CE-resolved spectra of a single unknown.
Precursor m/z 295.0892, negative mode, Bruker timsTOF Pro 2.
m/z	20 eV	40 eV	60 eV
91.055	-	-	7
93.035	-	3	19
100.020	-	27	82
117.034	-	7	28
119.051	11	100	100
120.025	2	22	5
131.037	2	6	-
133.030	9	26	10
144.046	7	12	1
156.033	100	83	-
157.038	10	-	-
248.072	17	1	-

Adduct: [M-H]-
Fragments: 248.072 C16H10NO2-; 156.033 C9H4N2O-; 144.046 C9H6NO-; 133.030 C8H5O2-; 120.025 C7H3FN-; 117.034 C8H5O-; 93.035 C6H5O-
Formula: C17H13FN2O2
Smiles: N#Cc1ccc(CNC(=O)C2COc3ccccc32)c(F)c1
Name: N-[(4-cyano-2-fluorophenyl)methyl]-2,3-dihydro-1-benzofuran-3-carboxamide
